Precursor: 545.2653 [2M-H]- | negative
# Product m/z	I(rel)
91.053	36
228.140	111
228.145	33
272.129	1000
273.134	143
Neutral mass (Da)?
273.1365
Based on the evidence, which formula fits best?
C16H19NO3
Key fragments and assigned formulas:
272.129 C16H18NO3-, 228.140 C15H18NO-
What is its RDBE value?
8
Molecular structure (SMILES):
C1CC=CCC1C(=O)NCCc1ccc(C(=O)O)cc1
MS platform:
Bruker timsTOF Pro 2
CE:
stepped 20/40/60 eV
Collision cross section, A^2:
231.7
